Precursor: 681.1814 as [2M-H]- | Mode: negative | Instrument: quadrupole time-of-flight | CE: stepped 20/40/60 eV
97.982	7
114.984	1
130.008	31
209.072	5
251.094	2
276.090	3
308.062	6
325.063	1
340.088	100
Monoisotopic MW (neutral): 341.0946. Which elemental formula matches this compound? C16H15N5O2S. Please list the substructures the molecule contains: methoxy, urea, benzene ring, pyridine. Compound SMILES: c1cc(C(NC(=O)Nc2nnc(OC)s2)c2ccccc2)ccn1.
